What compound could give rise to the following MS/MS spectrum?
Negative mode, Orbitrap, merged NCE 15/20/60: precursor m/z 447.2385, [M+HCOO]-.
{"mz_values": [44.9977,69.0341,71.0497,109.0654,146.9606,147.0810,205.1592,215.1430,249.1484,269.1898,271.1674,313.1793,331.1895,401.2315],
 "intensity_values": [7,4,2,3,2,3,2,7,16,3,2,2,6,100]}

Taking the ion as [M+HCOO]-, the neutral mass is 447.2385 - 44.9982 = 402.2403 Da.
A 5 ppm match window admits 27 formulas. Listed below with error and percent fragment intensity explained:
C11H35N10O2PS 0.0 ppm, 97%
C22H36F2O2S -0.3 ppm, 96%
C24H34O5 -0.8 ppm, 97%
C15H28F2N10O -3.1 ppm, 95%
Parsimony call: C24H34O5 (-0.8 ppm, RDBE 8) beats C11H35N10O2PS, which covers the fragments equally but needs more heteroatom kinds.
MS2 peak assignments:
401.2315 C24H33O5-, loss of formic acid from the adduct (CH2O2)
331.1895 C20H27O4-, loss of C5H8O3
249.1484 C15H21O3-, loss of C10H14O4
215.1430 C15H19O-, loss of C10H16O6
109.0654 C7H9O-, loss of C18H26O6
69.0341 C4H5O-, loss of C21H30O6
44.9977 CHO2-, loss of C24H34O5
What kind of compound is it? Bile acids, alcohols and derivatives
Result: dehydrocholic acid | C24H34O5 | CC(CCC(=O)O)C1CCC2C3C(=O)CC4CC(=O)CCC4(C)C3CC(=O)C12C
